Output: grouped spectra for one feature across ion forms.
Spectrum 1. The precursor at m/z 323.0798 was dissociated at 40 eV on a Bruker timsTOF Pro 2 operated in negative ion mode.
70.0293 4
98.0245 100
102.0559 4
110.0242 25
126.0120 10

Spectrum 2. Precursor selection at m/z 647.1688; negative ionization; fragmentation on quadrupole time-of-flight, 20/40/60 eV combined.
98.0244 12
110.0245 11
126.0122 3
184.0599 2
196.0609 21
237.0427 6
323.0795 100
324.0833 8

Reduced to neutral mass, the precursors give 324.0871 from 323.0798 as [M-H]-; 324.0880 from 647.1688 as [2M-H]-.
1. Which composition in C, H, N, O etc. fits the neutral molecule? C15H17ClN2O4
2. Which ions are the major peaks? from the [2M-H]- precursor, 323.0795 C15H16ClN2O4-, 196.0609 C9H10NO4-, 126.0122 C6H5ClN-, 110.0245 C5H4NO2-, 98.0244 C4H4NO2-
3. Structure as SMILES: CC(CNC(=O)C1CC(=O)N(c2ccccc2Cl)C1)C(=O)O
